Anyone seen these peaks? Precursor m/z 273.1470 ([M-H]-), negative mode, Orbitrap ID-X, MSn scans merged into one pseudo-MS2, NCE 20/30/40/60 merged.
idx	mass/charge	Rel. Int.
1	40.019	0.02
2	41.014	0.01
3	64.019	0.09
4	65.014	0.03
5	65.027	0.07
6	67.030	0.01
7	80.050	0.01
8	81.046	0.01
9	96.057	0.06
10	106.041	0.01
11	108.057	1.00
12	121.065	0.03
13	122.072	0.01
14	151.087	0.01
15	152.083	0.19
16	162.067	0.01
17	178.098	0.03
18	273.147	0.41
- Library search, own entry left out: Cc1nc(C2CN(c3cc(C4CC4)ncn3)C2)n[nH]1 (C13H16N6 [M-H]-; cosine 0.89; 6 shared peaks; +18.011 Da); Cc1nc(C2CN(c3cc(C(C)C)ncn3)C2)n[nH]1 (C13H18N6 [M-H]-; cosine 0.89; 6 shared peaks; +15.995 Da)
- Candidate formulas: C13H18N6O (+0.2 ppm), C13H26N2S2 (+2.0 ppm), C18H20F2 (+3.5 ppm), C10H19FN6O2 (-3.9 ppm), C12H22F4O2 (-4.8 ppm); 7 CHNOPSFCl formulas within 5 ppm
- What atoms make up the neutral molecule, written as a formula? C13H18N6O
- Substructures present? methoxy; pyrimidine
- Assigned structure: COCc1nc(C)cc(N2CC(c3n[nH]c(C)n3)C2)n1
